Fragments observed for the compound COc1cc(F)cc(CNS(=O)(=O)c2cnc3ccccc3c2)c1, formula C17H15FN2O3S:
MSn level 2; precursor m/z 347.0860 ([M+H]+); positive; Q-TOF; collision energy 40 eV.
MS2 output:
productMz = { 77.0387, 91.0545, 103.0553, 109.0454, 112.0327, 117.0584, 118.0660, 127.0559, 128.0498, 129.0581, 130.0659, 139.0562, 145.0531, 146.0608, 154.0672, 194.0273 };
y = { 2, 4, 4, 7, 2, 6, 24, 8, 4, 17, 100, 34, 12, 54, 48, 5 };
